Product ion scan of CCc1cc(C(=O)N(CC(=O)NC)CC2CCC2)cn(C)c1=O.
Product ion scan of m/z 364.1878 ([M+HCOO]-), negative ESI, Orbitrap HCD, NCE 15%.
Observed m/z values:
abundant (> 30 %): 44.9977 318.1821 [C17H24N3O3-]
less abundant (5–30 %): 181.0977 [C9H13N2O2-] 261.1604 [C15H21N2O2-]
